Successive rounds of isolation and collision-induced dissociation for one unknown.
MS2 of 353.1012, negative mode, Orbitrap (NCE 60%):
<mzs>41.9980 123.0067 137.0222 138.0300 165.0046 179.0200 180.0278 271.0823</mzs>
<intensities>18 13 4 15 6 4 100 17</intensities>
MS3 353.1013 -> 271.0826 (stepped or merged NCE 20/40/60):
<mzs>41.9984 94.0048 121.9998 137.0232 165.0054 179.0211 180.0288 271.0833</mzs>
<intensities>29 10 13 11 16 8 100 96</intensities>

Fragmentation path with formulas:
C15H18ClN4O4- -(C2H7ClO)-> C13H11N4O3-
Ionized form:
[M+Cl]-
Anyone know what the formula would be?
C15H18N4O4
Q: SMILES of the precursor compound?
CCOC(=O)N(C)c1c(N)n(Cc2ccccc2)c(=O)[nH]c1=O
Structure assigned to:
ethyl 6-amino-1-benzyl-2,4-dioxo-1,2,3,4-tetrahydro-5-pyrimidinyl(methyl)carbamate
